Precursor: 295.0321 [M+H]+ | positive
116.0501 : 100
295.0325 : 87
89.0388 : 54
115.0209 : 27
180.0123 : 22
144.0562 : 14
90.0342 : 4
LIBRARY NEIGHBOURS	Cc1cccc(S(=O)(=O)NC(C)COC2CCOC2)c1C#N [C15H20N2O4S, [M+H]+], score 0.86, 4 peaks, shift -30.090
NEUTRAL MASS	294.0245
CANDIDATE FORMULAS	C11H10N4O2S2 (+1.0 ppm), C16H4F2N2O2 (+2.5 ppm), C15H9ClF2O2 (-3.7 ppm), C10H6N4O7 (+4.0 ppm); 76 CHNOPSFCl formulas within 10 ppm
FORMULA	C11H10N4O2S2
PRECURSOR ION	C11H11N4O2S2+
FRAGMENTS	116.0501 C8H6N+; 115.0209 C5H7OS+; 89.0388 C7H5+
SMILES	Cc1nnc(NS(=O)(=O)c2ccc(CC#N)cc2)s1
INSTRUMENT	Bruker timsTOF Pro 2
COLLISION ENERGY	20/40/60 eV combined
CCS	168.1
